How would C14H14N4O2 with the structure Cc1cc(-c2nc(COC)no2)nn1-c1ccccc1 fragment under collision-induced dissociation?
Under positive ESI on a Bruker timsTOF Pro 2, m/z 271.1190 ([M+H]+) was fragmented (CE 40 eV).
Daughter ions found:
Large: 83.0250; 89.0396; 116.0498; 130.0659; 185.0715 | Medium: 77.0398; 91.0543; 103.0547; 128.0496; 142.0537; 144.0449; 157.0771; 158.0613; 167.0603; 184.0623; 198.1034
CCS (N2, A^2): 162.5
